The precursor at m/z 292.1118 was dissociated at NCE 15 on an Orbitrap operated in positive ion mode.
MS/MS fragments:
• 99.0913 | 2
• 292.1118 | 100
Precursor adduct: [M+H]+
Possible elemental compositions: C6H19ClFN7OS (+0.3 ppm), C22H13N (-0.9 ppm), C14H17N3O2S (+1.3 ppm), C12H19FNO4P (+3.3 ppm), C9H18ClN7S (+4.2 ppm); 19 CHNOPSFCl formulas within 5 ppm
Based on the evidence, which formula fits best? C14H17N3O2S
PRECURSOR_FORMULA: C14H18N3O2S+
Any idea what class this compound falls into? Organoheterocyclic compounds / Isoquinolines and derivatives
What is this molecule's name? Fasudil
Candidate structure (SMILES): O=S(=O)(c1cccc2cnccc12)N1CCCNCC1
